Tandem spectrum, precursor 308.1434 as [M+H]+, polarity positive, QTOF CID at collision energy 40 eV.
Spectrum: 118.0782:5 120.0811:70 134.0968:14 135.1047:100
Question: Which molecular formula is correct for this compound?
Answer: C15H21N3O2S
Question: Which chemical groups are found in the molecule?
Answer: aniline nitrogen, sulfonamide, benzene ring, imidazole
Question: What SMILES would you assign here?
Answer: CCn1cc(S(=O)(=O)N(C)c2cc(C)ccc2C)nc1C
